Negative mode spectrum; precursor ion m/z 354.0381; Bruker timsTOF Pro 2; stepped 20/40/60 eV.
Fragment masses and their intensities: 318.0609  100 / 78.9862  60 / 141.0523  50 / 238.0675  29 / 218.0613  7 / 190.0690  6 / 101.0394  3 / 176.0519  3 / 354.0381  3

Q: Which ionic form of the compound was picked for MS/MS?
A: [M+Cl]-
Q: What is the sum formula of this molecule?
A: C13H15F2NO4S
Q: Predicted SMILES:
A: Cc1cc(F)c(CC(=O)NC2CS(=O)(=O)CC2O)cc1F
